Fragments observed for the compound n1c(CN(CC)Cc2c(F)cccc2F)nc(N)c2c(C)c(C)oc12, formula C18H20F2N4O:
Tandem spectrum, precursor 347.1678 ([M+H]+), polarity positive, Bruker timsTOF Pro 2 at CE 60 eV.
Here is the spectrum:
107.0608; 0.32 / 117.0451; 0.16 C7H5N2+ / 127.0359; 1.00 C7H5F2+ / 135.0558; 0.65 / 137.0714; 0.24 / 147.0559; 0.15 C8H7N2O+ / 149.0715; 0.67 C8H9N2O+ / 176.0825; 0.47 C9H10N3O+
Ion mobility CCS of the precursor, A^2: 178.0
